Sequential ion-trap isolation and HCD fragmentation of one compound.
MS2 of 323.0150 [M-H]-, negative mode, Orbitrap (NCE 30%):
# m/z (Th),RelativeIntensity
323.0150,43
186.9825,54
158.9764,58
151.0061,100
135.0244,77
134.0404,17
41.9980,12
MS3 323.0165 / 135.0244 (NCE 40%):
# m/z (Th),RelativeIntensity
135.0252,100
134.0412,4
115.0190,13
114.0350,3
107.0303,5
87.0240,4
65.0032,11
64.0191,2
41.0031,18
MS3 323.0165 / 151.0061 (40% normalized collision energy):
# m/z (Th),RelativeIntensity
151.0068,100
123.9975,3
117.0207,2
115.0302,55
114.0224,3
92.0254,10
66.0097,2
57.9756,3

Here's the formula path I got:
C15H10Cl2FN2O-, minus C8H6ClFO gives C7H4ClN2-
1. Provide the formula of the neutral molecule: C15H11Cl2FN2O
2. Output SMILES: O=C(Cc1ccc(F)cc1)NN=Cc1ccc(Cl)cc1Cl
